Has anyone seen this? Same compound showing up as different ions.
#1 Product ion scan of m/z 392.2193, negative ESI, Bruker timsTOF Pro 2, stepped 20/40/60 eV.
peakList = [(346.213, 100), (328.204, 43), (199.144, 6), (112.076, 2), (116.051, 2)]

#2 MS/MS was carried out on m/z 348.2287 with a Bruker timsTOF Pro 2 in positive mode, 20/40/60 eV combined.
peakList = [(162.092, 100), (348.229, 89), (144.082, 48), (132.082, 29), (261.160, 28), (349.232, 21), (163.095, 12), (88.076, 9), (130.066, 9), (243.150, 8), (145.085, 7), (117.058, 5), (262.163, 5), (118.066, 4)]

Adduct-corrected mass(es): 347.2211 from 392.2193 as [M+HCOO]-, 347.2214 from 348.2287 as [M+H]+.
FORMULA: C19H29N3O3
FRAGMENTS: from the [M+H]+ precursor, 261.160 C15H21N2O2+, 162.092 C10H12NO+, 144.082 C10H10N+, 132.082 C9H10N+, 88.076 C4H10NO+
SMILES: CC(C)(CNC(=O)CN1CC(O)Cc2ccccc21)N1CCOCC1
NAME: 2-(3-hydroxy-1,2,3,4-tetrahydroquinolin-1-yl)-N-[2-methyl-2-(morpholin-4-yl)propyl]acetamide
